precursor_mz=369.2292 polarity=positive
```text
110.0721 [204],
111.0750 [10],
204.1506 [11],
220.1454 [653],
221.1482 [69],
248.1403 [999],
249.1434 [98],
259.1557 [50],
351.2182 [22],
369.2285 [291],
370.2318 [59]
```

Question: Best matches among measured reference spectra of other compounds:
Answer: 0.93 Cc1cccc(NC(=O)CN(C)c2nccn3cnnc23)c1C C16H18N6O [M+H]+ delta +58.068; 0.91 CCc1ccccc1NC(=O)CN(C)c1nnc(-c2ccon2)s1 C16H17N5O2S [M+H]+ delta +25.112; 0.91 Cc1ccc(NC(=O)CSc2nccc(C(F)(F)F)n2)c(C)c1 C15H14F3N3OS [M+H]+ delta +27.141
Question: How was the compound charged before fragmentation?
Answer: [M+H]+
Question: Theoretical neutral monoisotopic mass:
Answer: 368.2212
Question: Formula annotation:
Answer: C21H28N4O2
Question: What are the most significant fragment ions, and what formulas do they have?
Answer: 259.1557 C14H19N4O+; 248.1403 C13H18N3O2+; 220.1454 C12H18N3O+; 110.0721 C5H8N3+
Question: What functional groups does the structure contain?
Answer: amide; benzene ring; imidazole
Question: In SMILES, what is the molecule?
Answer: Cc1ccc(CNC(=O)C(Cc2c[nH]cn2)NC(=O)C2CCCCC2)cc1
Question: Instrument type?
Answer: Bruker timsTOF Pro 2
Question: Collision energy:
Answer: 20 eV
Question: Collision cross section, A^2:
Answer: 197.7
